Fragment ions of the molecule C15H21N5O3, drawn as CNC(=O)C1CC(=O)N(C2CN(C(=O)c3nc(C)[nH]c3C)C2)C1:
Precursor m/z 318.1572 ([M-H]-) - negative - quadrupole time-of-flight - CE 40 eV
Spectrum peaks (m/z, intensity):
[(112.041 1.000) C5H6NO2-|(84.045 0.210) C4H6NO-|(150.068 0.178) C7H8N3O-|(138.067 0.144) C6H8N3O-|(193.109 0.113) C9H13N4O-|(205.110 0.055) C10H13N4O-|(95.061 0.049) C5H7N2-|(124.040 0.033) C6H6NO2-|(152.083 0.027) C7H10N3O-|(120.055 0.024) C6H6N3-]
